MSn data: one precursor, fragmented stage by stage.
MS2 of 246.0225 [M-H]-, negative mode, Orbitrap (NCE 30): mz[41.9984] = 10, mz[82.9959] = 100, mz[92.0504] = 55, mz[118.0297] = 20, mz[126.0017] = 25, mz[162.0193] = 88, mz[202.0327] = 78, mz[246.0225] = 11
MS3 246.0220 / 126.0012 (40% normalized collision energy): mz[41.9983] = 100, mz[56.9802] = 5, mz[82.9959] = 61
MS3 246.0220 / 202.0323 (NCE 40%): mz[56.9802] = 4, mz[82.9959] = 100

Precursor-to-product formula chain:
C12H8NO3S-, minus C7H4O2 gives C5H4NOS-
C12H8NO3S-, minus CO2 gives C11H8NOS-
{"formula": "C12H9NO3S", "smiles": "O=C(O)c1cccc(NC(=O)c2cccs2)c1"}
